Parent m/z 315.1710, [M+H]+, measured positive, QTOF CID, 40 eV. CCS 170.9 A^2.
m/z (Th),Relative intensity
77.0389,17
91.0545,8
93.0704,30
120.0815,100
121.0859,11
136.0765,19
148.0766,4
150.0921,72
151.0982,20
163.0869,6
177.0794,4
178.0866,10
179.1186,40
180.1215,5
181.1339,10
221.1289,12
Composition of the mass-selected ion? C18H23N2O3+. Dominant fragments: 179.1186 C10H15N2O+; 150.0921 C9H12NO+; 120.0815 C8H10N+. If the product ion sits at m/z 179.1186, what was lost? C8H8O2. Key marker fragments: 77.0389 = phenyl. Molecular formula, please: C18H22N2O3. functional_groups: amide, methoxy, benzene ring, pyridine. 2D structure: COc1c(C)cnc(CN(C)C(=O)COc2ccccc2)c1C. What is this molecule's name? N-[(4-methoxy-3,5-dimethylpyridin-2-yl)methyl]-N-methyl-2-phenoxyacetamide.
